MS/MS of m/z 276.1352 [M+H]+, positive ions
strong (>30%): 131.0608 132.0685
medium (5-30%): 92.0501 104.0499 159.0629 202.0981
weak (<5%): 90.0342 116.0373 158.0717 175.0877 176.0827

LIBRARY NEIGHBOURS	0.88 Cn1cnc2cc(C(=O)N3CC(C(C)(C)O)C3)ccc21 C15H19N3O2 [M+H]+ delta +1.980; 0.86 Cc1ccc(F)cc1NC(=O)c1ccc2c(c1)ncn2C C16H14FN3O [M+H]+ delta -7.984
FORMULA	C14H17N3O3
FRAGMENTS	202.0981 C11H12N3O+; 176.0827 C9H10N3O+; 158.0717 C9H8N3+; 132.0685 C8H8N2+; 131.0608 C8H7N2+
RDBE	8
NAME	ethyl 2-[(1-methyl-1H-1,3-benzodiazol-5-yl)formamido]propanoate
SMILES	CCOC(=O)C(C)NC(=O)c1ccc2c(c1)ncn2C
INSTRUMENT	Bruker timsTOF Pro 2
COLLISION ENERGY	60 eV
CCS	172.9
